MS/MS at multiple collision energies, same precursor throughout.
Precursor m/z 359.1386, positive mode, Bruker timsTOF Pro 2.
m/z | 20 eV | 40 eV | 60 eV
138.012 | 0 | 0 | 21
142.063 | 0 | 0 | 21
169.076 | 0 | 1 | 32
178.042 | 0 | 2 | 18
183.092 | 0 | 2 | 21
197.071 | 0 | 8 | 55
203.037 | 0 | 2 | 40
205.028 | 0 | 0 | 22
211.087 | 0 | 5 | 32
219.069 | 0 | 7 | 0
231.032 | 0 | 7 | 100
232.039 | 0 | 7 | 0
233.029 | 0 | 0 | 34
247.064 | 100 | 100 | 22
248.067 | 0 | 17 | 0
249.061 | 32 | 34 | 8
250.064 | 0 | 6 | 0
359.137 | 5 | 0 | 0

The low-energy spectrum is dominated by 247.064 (C13H12ClN2O+), the high-energy spectrum by 231.032 (C12H8ClN2O+).
What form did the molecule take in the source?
[M+H]+
Product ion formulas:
247.064 C13H12ClN2O+, 231.032 C12H8ClN2O+, 211.087 C13H11N2O+, 203.037 C11H8ClN2+, 197.071 C12H9N2O+, 183.092 C12H11N2+, 169.076 C11H9N2+
What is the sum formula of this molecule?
C17H19ClN6O
Write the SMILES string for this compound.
CC(C)c1c(C(=O)NCc2cn(C)nn2)cnn1-c1ccc(Cl)cc1
